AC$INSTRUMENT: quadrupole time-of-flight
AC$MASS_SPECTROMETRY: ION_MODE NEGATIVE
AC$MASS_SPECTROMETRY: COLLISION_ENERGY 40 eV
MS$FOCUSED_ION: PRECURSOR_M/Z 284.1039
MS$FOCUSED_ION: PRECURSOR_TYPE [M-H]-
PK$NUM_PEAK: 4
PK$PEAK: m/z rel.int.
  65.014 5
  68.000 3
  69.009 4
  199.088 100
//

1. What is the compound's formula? C15H15N3O3
2. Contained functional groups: carboxylic acid, amide, benzene ring, pyrazole
3. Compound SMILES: CC1(C(=O)Nc2cc(C(=O)O)[nH]n2)CCc2ccccc21
